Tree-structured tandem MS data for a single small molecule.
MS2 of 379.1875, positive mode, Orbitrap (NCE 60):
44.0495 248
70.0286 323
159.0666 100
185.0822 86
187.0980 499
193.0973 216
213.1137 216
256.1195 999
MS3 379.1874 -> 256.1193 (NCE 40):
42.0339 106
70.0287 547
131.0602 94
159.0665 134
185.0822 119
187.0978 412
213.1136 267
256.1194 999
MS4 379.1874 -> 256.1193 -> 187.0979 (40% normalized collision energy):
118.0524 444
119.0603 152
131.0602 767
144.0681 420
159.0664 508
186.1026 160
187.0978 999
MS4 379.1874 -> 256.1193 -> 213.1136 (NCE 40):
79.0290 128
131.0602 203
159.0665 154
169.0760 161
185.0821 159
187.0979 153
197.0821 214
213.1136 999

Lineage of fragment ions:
C20H23N6O2+ -(C7H9NO)-> C13H14N5O+ -(C3H3NO)-> C10H11N4+
C20H23N6O2+ -(C7H9NO)-> C13H14N5O+ -(CHNO)-> C12H13N4+
In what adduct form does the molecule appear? [M+H]+
What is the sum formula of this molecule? C20H22N6O2
In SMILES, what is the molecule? COc1ccccc1NC(=O)NCCn1nc(-c2cnccn2)cc1C1CC1
